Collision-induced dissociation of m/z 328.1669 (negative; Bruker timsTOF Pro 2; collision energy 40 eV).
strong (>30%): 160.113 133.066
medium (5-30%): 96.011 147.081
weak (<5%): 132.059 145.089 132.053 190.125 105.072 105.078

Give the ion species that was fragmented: [M-H]-. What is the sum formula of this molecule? C18H23N3O3. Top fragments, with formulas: 160.113 C11H14N-; 147.081 C10H11O-; 133.066 C9H9O-; 96.011 C4H2NO2-. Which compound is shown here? 2-(4-ethylphenyl)-N-[(3-methyl-1,2-oxazol-5-yl)methyl]morpholine-4-carboxamide. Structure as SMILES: CCc1ccc(C2CN(C(=O)NCc3cc(C)no3)CCO2)cc1.
